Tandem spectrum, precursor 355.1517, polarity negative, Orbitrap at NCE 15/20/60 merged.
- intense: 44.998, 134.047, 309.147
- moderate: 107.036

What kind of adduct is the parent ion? [M+HCOO]-. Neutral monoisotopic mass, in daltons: 310.1542. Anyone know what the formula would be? C16H18N6O. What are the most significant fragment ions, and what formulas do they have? 309.147 C16H17N6O-; 134.047 C5H4N5-. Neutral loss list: CH2O2 (formic acid from the adduct) to 309.147. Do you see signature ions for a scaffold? 134.047 = deprotonated adenine. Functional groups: amide, benzene ring, imidazole, pyrimidine. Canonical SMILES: CC(NC(=O)CCn1cnc2c(N)ncnc21)c1ccccc1.
